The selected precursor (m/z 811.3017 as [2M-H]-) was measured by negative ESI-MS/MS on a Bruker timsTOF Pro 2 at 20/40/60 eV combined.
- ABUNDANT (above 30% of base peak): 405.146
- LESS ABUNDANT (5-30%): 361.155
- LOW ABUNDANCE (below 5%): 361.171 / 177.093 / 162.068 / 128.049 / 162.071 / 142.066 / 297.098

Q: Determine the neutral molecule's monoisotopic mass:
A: 406.1529
Q: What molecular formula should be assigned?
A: C23H22N2O5
Q: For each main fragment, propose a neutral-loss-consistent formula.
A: 405.146 C23H21N2O5-; 361.155 C22H21N2O3-; 177.093 C11H13O2-
Q: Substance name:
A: 2-[6,7-dimethoxy-2-(quinoline-8-carbonyl)-1,2,3,4-tetrahydroisoquinolin-1-yl]acetic acid
Q: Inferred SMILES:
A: COc1cc2c(cc1OC)C(CC(=O)O)N(C(=O)c1cccc3cccnc13)CC2
